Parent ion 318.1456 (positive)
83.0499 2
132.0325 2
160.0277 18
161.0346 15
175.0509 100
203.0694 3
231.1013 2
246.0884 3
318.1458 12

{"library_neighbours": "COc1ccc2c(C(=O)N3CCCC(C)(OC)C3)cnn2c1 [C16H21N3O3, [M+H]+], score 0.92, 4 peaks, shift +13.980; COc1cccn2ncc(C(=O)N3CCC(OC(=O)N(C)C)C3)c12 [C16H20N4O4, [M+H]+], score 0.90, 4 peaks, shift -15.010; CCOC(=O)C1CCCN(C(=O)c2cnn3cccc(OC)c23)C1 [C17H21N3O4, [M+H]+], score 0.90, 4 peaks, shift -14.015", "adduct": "[M+H]+", "formula": "C16H19N3O4", "precursor_ion": "C16H20N3O4+", "smiles": "N1(C(=O)c2cnn3cccc(OC)c23)CCOCC12CCOC2", "name": "6-{4-methoxypyrazolo[1,5-a]pyridine-3-carbonyl}-2,9-dioxa-6-azaspiro[4.5]decane", "instrument": "Bruker timsTOF Pro 2", "collision_energy": "40 eV", "ccs": "167.8"}
